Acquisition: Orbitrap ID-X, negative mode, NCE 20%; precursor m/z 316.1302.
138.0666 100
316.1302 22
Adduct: [M-H]-. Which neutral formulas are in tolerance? C16H19N3O4 (-0.3 ppm), C9H19N9O2S (-2.4 ppm), C11H19F4N3O3 (+3.9 ppm), C13H20FN3O5 (-3.9 ppm), C9H16FN9O3 (+4.6 ppm); 19 CHNOPSFCl formulas within 5 ppm. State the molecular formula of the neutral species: C16H19N3O4. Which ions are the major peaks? 138.0666 C6H8N3O-. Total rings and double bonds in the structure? 9. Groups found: amide, methoxy, benzene ring, pyrimidine. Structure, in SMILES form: COc1ccc(CC(=O)NCc2nc(=O)cc(C)[nH]2)cc1OC.
